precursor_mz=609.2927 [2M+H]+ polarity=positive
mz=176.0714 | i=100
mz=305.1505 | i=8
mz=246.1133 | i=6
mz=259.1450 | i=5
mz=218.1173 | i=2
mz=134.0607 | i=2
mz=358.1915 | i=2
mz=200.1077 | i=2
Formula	C16H20N2O4
Fragments	305.1505 C16H21N2O4+, 246.1133 C14H16NO3+, 176.0714 C10H10NO2+
Rdbe	8
Smiles	CC(=O)NCc1ccc(C(=O)N2CCC(C)(C(=O)O)C2)cc1
Name	1-[4-(acetamidomethyl)benzoyl]-3-methylpyrrolidine-3-carboxylic acid
Instrument	Bruker timsTOF Pro 2
Collision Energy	60 eV
Ccs	236.0
